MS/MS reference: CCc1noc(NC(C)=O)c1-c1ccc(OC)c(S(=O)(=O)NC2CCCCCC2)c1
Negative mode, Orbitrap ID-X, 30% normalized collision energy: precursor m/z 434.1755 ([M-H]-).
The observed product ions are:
(41.998, 15.6%) "CNO-" / (267.093, 2.5%) / (283.088, 2.4%) / (293.096, 5.0%) "C14H17N2O3S-" / (295.088, 3.9%) / (334.135, 7.9%) "C17H22N2O3S-" / (349.159, 30.8%) "C18H25N2O3S-" / (364.110, 8.2%) "C17H20N2O5S-" / (377.141, 7.7%) / (392.165, 100.0%) "C19H26N3O4S-" / (434.175, 18.4%) "C21H28N3O5S-"
